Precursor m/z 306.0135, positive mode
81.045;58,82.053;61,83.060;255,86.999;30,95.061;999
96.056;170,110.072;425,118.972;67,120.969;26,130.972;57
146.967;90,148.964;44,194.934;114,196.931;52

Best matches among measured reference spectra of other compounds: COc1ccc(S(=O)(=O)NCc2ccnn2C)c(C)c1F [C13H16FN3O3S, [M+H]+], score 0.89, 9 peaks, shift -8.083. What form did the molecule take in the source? [M+H]+. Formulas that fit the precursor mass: C10H12ClN3O2S2 (+0.9 ppm), C6H8ClF3N5O2P (+2.0 ppm), C9H8ClN3O7 (+3.8 ppm), C12H10ClF2NO2S (-8.7 ppm), C10H3N5O7 (+9.8 ppm); 62 CHNOPSFCl formulas within 10 ppm. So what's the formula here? C10H12ClN3O2S2. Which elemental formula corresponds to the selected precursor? C10H13ClN3O2S2+. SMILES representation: Cc1cc(S(=O)(=O)NCc2ccnn2C)sc1Cl. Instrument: Bruker timsTOF Pro 2. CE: 40 eV. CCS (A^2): 167.4.
